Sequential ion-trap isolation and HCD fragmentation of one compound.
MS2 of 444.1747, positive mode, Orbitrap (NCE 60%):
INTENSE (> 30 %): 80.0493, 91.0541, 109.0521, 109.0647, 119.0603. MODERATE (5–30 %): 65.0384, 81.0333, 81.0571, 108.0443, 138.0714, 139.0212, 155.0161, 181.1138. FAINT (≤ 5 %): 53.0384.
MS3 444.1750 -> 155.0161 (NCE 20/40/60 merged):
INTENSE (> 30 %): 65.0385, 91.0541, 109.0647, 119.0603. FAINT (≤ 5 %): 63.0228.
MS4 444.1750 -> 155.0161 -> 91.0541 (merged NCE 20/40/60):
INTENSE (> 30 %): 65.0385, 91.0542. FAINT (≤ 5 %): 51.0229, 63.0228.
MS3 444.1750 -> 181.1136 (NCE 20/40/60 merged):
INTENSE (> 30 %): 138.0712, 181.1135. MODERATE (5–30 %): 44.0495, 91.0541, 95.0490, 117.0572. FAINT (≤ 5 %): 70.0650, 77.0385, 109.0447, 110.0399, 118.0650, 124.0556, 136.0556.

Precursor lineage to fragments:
C23H27FN3O3S+ -(C16H20FN3O)-> C7H7O2S+ -(O2S)-> C7H7+
C23H27FN3O3S+ -(C13H13NO3S)-> C10H14FN2+
Question: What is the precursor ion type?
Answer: [M+H]+
Question: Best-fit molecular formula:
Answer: C23H26FN3O3S
Question: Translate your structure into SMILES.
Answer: C(NS(=O)(=O)c1ccc(C)cc1)C(c1ccco1)N1CCN(c2ccccc2F)CC1
